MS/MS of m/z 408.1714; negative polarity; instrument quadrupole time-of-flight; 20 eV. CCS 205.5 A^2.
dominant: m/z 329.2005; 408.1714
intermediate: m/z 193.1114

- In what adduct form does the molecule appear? [M-H]-
- Formula: C18H27N5O4S
- Predicted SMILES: O=C(N)c1ccc(N2CCCCC2)c(NC(=O)C2CCN(S(N)(=O)=O)CC2)c1
